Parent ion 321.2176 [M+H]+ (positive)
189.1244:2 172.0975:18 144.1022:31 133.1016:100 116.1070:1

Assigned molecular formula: C18H28N2O3
What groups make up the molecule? amide, methoxy, benzene ring
2D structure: COCC(=O)NC(C(=O)NC(C)c1cc(C)ccc1C)C(C)C
MS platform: Bruker timsTOF Pro 2
CE: 20 eV
CCS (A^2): 182.1
